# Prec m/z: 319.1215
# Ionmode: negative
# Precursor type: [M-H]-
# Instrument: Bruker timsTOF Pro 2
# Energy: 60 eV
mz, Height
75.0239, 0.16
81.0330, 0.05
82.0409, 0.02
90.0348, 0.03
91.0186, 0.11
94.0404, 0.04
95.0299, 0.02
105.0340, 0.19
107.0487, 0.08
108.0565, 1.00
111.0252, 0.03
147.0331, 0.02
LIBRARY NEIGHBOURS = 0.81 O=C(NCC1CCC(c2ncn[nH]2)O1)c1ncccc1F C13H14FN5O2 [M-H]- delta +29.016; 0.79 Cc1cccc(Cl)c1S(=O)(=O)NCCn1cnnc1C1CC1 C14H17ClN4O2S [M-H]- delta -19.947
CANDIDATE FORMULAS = C15H17FN4O3 (+1.0 ppm), C8H23ClFN6O2P (-1.5 ppm), C14H22ClFN2O3 (-4.8 ppm), C9H22ClFN4O5 (+7.8 ppm), C8H22FN4O6P (+8.4 ppm); 50 CHNOPSFCl formulas within 10 ppm
FORMULA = C15H17FN4O3
FRAGMENTS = 111.0252 C6H4FO-; 108.0565 C5H6N3-; 107.0487 C7H7O-; 105.0340 C7H5O-; 94.0404 C4H4N3-; 91.0186 C6H3O-; 81.0330 C5H5O-; 75.0239 C6H3-
SMILES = COc1cccc(C(=O)NCC2CCC(c3ncn[nH]3)O2)c1F
